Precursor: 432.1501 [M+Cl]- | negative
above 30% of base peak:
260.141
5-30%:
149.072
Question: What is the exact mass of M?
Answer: 397.1802
Question: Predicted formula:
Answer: C22H24FN3O3
Question: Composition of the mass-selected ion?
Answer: C22H24ClFN3O3-
Question: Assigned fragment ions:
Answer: 260.141 C14H18N3O2-, 149.072 C8H9N2O-
Question: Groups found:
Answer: amide, benzene ring, piperidine, aryl fluoride
Question: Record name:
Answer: 1-[2-(4-fluorophenyl)acetyl]-N-[3-(methylcarbamoyl)phenyl]piperidine-3-carboxamide
Question: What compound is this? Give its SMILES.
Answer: C1CCN(C(=O)Cc2ccc(F)cc2)CC1C(=O)Nc1cccc(C(=O)NC)c1
Question: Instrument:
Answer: Bruker timsTOF Pro 2
Question: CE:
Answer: 40 eV
Question: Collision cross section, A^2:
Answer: 284.0
